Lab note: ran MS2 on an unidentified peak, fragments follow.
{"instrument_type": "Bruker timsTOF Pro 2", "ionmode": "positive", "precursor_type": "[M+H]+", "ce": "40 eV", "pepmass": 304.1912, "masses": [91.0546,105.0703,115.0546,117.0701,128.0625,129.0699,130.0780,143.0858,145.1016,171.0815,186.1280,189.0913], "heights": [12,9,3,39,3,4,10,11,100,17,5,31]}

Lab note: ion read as [M+H]+, so M = 304.1912 - 1.0073 = 303.1839 Da.
10 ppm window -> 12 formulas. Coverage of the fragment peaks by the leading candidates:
C18H25NO3 +1.6 ppm, 100%
C16H22FN5 -6.6 ppm, 80%
C11H22FN7O2 +6.7 ppm, 35%
Annotation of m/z 189.0913 as C12H13O2+ requires C18H25NO3; C16H22FN5 cannot supply it.
C18H25NO3 was retained as the molecular formula: +1.6 ppm, RDBE 7, best fragment agreement.
Which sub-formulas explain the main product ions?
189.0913 C12H13O2+, loss of C6H13NO
186.1280 C13H16N+, loss of C5H10O3
171.0815 C12H11O+, loss of C6H15NO2
145.1016 C11H13+, loss of C7H13NO3
143.0858 C11H11+, loss of C7H15NO3
130.0780 C10H10+, loss of C8H16NO3
117.0701 C9H9+, loss of C9H17NO3
105.0703 C8H9+, loss of C10H17NO3
91.0546 C7H7+, loss of C11H19NO3; benzyl/tropylium
Cleavage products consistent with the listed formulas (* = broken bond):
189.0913 *CC1CCCc2ccc(C(=O)O)cc21
171.0815 *CC1CCCc2ccc(C(*)=O)cc21
145.1016 *CC1CCCc2ccc(*)cc21
143.0858 *CC1CCCc2ccc(*)cc21
The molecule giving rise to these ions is CC1(C)CC(NCC2CCCc3ccc(C(=O)O)cc32)CO1 (C18H25NO3).
